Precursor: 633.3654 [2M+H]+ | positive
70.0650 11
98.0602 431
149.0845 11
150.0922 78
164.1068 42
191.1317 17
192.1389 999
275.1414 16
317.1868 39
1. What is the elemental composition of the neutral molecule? C18H24N2O3
2. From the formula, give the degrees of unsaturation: 8
3. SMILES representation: CC(C)Oc1ccc2c(c1)CCCN2C(=O)C1CCCC(=O)N1
4. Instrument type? Bruker timsTOF Pro 2
5. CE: 60 eV
6. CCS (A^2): 258.5
